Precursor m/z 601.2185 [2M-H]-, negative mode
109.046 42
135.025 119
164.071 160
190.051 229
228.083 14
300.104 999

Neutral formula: C17H16FNO3
Q: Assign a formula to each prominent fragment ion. 300.104 C17H15FNO3-; 190.051 C10H8NO3-; 164.071 C9H10NO2-; 135.025 C8H4FO-; 109.046 C7H6F-
Top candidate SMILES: O=C(O)CCc1ccc(NC(=O)Cc2cccc(F)c2)cc1
Instrument: Bruker timsTOF Pro 2
Energy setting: 40 eV
CCS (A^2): 230.3
